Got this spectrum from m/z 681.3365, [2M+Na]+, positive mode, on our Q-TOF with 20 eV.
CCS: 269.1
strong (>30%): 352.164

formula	C18H23N3O3
fragments	352.164 C18H23N3NaO3+
